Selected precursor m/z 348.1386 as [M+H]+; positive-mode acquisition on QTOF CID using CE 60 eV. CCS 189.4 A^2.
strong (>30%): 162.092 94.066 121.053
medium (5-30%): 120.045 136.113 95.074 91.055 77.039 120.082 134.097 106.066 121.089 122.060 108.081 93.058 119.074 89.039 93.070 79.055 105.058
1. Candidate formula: C17H21N3O3S
2. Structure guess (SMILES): Cc1cc(C(=O)Nc2ccc(CS(N)(=O)=O)cc2)c(C)n1C1CC1
